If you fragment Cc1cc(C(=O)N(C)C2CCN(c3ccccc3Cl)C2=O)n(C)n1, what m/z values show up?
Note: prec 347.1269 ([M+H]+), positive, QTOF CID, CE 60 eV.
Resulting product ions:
77.0386:3[C6H5+] 82.0292:3[C4H4NO+] 111.0001:3[C6H4Cl+] 123.0560:100[C6H7N2O+] 130.0659:5[C9H8N+] 138.0112:5[C7H5ClN+] 140.0265:8[C7H7ClN+]
